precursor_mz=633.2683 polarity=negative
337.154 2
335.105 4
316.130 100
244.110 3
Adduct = [2M-H]-
Formula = C16H19N3O4
Fragments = 316.130 C16H18N3O4-
Smiles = O=C(O)CCN(CC1CCCO1)C(=O)c1ccc2[nH]ncc2c1
Name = 3-[1-(1H-indazol-5-yl)-N-[(oxolan-2-yl)methyl]formamido]propanoic acid
Instrument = Bruker timsTOF Pro 2
Collision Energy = 20 eV
Ccs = 244.2
